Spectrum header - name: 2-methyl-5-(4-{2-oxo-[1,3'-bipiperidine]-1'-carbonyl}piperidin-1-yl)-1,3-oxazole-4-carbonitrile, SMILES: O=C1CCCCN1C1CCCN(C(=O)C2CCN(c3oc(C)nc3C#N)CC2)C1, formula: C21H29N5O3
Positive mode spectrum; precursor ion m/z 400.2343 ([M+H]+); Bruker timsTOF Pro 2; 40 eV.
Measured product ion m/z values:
<pre>
(82.0656 61) "C5H8N+"
(84.0812 741) "C5H10N+"
(100.0761 81) "C5H10NO+"
(165.1397 62) "C10H17N2+"
(183.1498 999) "C10H19N2O+"
(190.0982 618) "C10H12N3O+"
(218.0928 404) "C11H12N3O2+"
(400.2352 675) "C21H30N5O3+"
</pre>
CCS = 184.9
